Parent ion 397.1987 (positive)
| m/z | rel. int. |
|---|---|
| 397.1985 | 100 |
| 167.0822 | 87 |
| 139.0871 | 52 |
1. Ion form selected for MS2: [M+H]+
2. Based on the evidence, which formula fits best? C20H24N6O3
3. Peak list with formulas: 167.0822 C8H11N2O2+; 139.0871 C7H11N2O+
4. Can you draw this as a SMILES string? O=C(CN1CCN(C2CC2)C1=O)N1CCC(c2nc(-c3ccccn3)no2)CC1
5. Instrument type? Bruker timsTOF Pro 2
6. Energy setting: 20 eV
7. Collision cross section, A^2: 186.5
